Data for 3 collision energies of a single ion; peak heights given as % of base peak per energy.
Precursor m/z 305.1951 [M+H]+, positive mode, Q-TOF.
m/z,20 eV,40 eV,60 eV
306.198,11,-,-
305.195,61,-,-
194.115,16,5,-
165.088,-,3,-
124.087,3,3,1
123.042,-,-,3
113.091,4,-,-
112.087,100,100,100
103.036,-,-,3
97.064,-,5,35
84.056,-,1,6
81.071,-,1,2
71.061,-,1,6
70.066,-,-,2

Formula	C14H23F3N4
Name	(1S,2S)-N-[(5-ethyl-4-methyl-4H-1,2,4-triazol-3-yl)methyl]-2-(2,2,2-trifluoroethyl)cyclohexan-1-amine
Smiles	CCc1nnc(CNC2CCCCC2CC(F)(F)F)n1C
